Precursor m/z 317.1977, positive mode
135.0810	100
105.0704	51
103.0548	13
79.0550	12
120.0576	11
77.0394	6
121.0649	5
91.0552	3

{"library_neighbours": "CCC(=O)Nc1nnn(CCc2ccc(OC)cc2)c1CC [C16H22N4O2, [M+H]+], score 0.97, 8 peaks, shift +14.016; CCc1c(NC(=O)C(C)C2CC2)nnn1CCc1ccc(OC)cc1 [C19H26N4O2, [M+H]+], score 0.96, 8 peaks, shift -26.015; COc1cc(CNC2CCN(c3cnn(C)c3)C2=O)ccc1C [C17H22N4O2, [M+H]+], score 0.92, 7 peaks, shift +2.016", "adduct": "[M+H]+", "neutral_mass": "316.1899", "formula": "C17H24N4O2", "diagnostic_ions": "121.0649 = methoxybenzyl, 91.0552 = benzyl/tropylium, 77.0394 = phenyl", "smiles": "CCCC(=O)Nc1nnn(CCc2ccc(OC)cc2)c1CC", "instrument": "Bruker timsTOF Pro 2", "collision_energy": "40 eV", "ccs": "178.2"}
